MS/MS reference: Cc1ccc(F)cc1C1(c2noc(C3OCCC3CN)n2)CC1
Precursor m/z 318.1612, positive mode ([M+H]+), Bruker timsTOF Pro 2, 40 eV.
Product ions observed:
ABUNDANT | 109.045 [C7H6F+] 149.076 [C10H10F+] 174.072 191.099 [C11H12FN2+]
LESS ABUNDANT | 147.061 [C10H8F+] 175.079 164.088 203.100 [C12H12FN2+] 176.075 [C10H9FN2+] 149.065 176.086 162.072 83.049 [C5H7O+] 71.050 [C4H7O+] 134.053 [C9H7F+] 186.071 129.070 [C10H9+] 188.074 [C11H9FN2+] 146.052 136.056
Collision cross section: 172.0
